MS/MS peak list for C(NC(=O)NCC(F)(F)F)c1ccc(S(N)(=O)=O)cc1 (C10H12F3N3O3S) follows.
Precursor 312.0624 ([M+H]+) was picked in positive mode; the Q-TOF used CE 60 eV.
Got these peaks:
77.0385	68	C6H5+
79.0543	25	C6H7+
80.0488	3
89.0385	37	C7H5+
91.0536	3	C7H7+
94.0643	3
104.0499	3	C7H6N+
106.0654	100	C7H8N+
107.0491	46
